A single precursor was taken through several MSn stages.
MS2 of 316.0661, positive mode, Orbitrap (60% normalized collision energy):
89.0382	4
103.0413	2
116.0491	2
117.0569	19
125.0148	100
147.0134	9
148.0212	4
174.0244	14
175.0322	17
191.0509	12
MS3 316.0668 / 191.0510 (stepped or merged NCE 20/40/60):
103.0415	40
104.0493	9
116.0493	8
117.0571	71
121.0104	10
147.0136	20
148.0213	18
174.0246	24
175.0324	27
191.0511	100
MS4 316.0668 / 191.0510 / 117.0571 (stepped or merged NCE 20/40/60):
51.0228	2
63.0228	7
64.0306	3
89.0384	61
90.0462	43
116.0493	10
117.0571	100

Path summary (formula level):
C16H15ClN3S+, minus C7H6Cl gives C9H9N3S+
1. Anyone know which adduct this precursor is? [M+H]+
2. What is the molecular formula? C16H14ClN3S
3. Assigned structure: Nn1cc(-c2ccccc2)nc1SCc1ccccc1Cl
